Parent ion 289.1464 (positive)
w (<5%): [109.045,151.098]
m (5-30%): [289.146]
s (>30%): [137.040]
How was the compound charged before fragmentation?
[M+H]+
Possible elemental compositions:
C15H17FN4O (+1.7 ppm), C7H21FN6O3S (+3.9 ppm), C14H22ClFN2O (-4.7 ppm), C9H22ClFN4O3 (+9.3 ppm), C8H22FN4O4P (+9.9 ppm); 23 CHNOPSFCl formulas within 10 ppm
What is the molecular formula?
C15H17FN4O
Diagnostic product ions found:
109.045 = fluorobenzyl
Structural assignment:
Cc1cc(F)ccc1C(=O)N1CCCCC1c1nc[nH]n1
MS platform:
Bruker timsTOF Pro 2
Which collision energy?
20 eV
CCS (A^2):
163.9
